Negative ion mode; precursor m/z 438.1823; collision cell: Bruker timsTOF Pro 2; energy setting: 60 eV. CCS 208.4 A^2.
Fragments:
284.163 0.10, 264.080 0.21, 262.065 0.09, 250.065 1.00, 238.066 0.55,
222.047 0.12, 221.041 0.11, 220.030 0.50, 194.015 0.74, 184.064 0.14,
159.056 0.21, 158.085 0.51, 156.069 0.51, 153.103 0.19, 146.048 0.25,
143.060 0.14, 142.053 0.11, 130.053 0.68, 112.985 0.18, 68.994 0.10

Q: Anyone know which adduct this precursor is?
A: [M+HCOO]-
Q: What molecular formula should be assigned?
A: C18H27N5O3S
Q: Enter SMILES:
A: c1c(S(=O)(=O)N(C)C)ccc2c1nc(CCC(=O)NCC1CCCN1)n2C
